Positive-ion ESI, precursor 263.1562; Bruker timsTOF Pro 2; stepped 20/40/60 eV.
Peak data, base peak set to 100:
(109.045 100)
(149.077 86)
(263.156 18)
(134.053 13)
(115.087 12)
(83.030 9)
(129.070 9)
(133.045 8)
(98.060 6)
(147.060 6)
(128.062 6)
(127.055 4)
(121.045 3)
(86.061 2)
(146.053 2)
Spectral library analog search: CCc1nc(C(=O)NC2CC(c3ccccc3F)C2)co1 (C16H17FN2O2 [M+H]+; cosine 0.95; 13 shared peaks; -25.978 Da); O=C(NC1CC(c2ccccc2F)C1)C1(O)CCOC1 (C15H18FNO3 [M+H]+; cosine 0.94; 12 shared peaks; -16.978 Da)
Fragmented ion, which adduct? [M+H]+
What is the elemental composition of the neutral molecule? C15H19FN2O
Identify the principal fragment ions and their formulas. 149.077 C10H10F+; 147.060 C10H8F+; 134.053 C9H7F+; 133.045 C9H6F+; 129.070 C10H9+; 115.087 C5H11N2O+; 109.045 C7H6F+; 98.060 C5H8NO+
Neutral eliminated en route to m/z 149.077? C5H10N2O
Which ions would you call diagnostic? 109.045 = fluorobenzyl
Predicted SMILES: NC(=O)C1CCN(CC2CC2c2ccc(F)cc2)C1
